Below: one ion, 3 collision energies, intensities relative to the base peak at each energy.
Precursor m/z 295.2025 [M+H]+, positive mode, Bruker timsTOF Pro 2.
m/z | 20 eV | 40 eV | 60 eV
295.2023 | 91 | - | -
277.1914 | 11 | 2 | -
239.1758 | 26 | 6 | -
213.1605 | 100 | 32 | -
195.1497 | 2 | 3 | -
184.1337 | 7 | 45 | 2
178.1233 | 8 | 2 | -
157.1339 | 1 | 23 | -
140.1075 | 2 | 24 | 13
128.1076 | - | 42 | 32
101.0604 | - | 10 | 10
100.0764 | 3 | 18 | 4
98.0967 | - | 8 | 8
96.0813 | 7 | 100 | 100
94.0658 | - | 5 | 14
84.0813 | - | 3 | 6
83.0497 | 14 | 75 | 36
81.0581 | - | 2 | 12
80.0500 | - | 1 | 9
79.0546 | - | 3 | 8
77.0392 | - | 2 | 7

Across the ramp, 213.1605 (C11H21N2O2+) is the base peak at the low end and 96.0813 (C6H10N+) at the high end.
- Can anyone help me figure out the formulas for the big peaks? 277.1914 C16H25N2O2+, 239.1758 C13H23N2O2+, 213.1605 C11H21N2O2+, 184.1337 C10H18NO2+, 157.1339 C8H17N2O+, 140.1075 C8H14NO+, 128.1076 C7H14NO+, 100.0764 C5H10NO+
- What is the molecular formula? C16H26N2O3
- Structure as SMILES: CCC(=O)N1CCOC2(CCN(C(=O)C3CC3C)CC2)C1
